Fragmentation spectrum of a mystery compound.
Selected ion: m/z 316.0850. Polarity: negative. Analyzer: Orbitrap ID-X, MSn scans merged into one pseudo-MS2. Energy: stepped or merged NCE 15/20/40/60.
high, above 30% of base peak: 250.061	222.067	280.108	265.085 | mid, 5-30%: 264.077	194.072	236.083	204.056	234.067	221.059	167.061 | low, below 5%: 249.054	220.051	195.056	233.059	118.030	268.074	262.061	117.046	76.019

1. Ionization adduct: [M+Cl]-
2. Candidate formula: C16H15N3O2
3. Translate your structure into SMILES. COc1cc2ncnc(Nc3ccccc3)c2cc1OC
